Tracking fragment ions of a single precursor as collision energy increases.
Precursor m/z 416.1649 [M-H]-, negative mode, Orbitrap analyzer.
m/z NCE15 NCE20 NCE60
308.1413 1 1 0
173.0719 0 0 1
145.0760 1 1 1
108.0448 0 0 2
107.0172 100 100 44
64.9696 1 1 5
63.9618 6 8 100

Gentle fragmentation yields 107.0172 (C3H7O2S-) as the main ion, while stronger fragmentation makes 63.9618 (O2S-) the main ion.
- Which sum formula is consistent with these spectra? C21H27N3O4S
- Elucidated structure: c1(NC(=O)Nc2ccc3c(c2)CCCN3S(=O)(=O)CCC)ccccc1OCC
